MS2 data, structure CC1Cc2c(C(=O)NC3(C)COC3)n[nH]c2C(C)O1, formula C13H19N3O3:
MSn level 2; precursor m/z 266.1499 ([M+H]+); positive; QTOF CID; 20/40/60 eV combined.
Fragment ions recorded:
Intense [over 30%]:
178.0981 [C9H12N3O+], 266.1508 [C13H20N3O3+]
Moderate [5 to 30%]:
106.0408 [C5H4N3+], 134.0721 [C7H8N3+], 135.0573 [C7H7N2O+]
Faint [up to 5%]:
77.0400
